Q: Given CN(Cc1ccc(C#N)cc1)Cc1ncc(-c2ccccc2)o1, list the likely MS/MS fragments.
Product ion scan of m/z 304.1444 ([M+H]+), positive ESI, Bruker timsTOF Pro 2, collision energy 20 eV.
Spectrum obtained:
103.0553, 15 C8H7+
158.0609, 100 C10H8NO+
159.0927, 10 C10H11N2+
CCS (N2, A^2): 181.2
